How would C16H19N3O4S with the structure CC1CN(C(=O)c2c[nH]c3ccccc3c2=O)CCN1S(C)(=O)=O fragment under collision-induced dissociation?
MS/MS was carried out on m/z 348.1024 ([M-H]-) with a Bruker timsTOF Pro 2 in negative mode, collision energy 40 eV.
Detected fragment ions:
78.973 | 4.2 HNO2S-,
78.986 | 2.8 CH3O2S-,
93.997 | 43.4 CH4NO2S-,
120.013 | 13.0 C3H6NO2S-,
143.038 | 3.9,
144.045 | 16.5 C9H6NO-,
157.054 | 3.6,
177.071 | 100.0,
213.067 | 18.7 C12H9N2O2-,
227.083 | 44.5 C13H11N2O2-,
253.098 | 2.1 C15H13N2O2-,
268.108 | 2.0 C15H14N3O2-,
270.125 | 28.5 C15H16N3O2-,
348.104 | 5.2 C16H18N3O4S-
Ion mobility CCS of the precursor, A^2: 179.0
